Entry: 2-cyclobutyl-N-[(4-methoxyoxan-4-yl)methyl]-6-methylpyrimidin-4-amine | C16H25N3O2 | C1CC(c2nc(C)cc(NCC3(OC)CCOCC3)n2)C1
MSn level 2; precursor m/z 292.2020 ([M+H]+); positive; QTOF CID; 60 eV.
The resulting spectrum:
> 30 %	119.061 [C7H7N2+], 136.087 [C7H10N3+], 148.088 [C8H10N3+], 202.134 [C12H16N3+]
5–30 %	77.039 [C6H5+], 83.061, 97.065 [C6H9O+], 117.059 [C8H7N+], 120.069 [C7H8N2+], 132.079 [C9H10N+], 149.098, 174.103 [C10H12N3+], 176.119 [C10H14N3+], 186.103 [C11H12N3+], 204.114 [C11H14N3O+], 232.144 [C13H18N3O+]
CCS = 178.7
